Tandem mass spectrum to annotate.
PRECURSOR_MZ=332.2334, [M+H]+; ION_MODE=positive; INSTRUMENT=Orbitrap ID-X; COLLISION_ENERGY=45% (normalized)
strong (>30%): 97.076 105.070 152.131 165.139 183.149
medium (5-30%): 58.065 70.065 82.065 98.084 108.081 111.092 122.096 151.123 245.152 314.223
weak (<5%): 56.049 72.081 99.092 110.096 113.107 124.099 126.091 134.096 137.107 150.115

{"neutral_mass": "331.2260", "precursor_ion": "C19H30N3O2+", "fragments": "183.149 C10H19N2O+; 165.139 C10H17N2+; 97.076 C5H9N2+", "formula": "C19H29N3O2", "rdbe": "7", "smiles": "Cc1ccc(CNC(=O)CN2CCN(CC(O)C3CC3)CC2)cc1"}
